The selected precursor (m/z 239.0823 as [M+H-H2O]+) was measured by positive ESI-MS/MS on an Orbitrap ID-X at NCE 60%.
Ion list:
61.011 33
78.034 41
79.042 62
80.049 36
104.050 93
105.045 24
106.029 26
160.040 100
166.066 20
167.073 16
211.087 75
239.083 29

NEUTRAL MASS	256.0848
PRECURSOR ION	C14H11N2O2+
FRAGMENTS	211.087 C13H11N2O+, 160.040 C9H6NO2+, 106.029 C6H4NO+, 105.045 C6H5N2+, 104.050 C7H6N+, 80.049 C5H6N+, 79.042 C5H5N+, 78.034 C5H4N+
NEUTRAL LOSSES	CO (carbon monoxide) to 211.087
FORMULA	C14H12N2O3
RDBE	10
GROUPS	carboxylic acid; amide; benzene ring; pyridine
SMILES	Cc1cccc(C(=O)O)c1NC(=O)c1ccncc1
